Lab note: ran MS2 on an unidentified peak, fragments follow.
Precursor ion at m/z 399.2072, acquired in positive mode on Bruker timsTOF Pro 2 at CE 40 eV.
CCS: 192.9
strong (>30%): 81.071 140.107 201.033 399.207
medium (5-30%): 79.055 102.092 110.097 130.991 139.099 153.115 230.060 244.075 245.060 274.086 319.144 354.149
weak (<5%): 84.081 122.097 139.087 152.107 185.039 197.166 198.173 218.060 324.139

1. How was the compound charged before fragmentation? [M+H]+
2. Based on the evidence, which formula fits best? C18H30N4O4S
3. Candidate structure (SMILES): CN(C)CC1COC2(CCCC2)CN1S(=O)(=O)c1cnn(C2CCOC2)c1
4. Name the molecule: dimethyl[(9-{[1-(oxolan-3-yl)-1H-pyrazol-4-yl]sulfonyl}-6-oxa-9-azaspiro[4.5]decan-8-yl)methyl]amine
